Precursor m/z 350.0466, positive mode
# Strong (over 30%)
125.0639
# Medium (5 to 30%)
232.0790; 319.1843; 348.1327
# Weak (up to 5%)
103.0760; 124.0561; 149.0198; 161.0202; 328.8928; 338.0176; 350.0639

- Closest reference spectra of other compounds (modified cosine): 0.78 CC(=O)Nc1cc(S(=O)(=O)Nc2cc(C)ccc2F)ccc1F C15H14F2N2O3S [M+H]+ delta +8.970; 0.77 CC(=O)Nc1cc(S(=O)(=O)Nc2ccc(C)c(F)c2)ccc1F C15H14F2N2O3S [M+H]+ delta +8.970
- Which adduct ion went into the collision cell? [M+H]+
- Based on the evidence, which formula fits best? C14H11F4NO3S
- Which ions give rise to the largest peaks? 125.0639 C7H8FN+; 124.0561 C7H7FN+
- Anyone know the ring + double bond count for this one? 8
- Structure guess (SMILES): Cc1ccc(F)c(NS(=O)(=O)c2ccc(OC(F)(F)F)cc2)c1
- Instrument: Bruker timsTOF Pro 2
- Energy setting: 20 eV
- CCS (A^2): 184.1
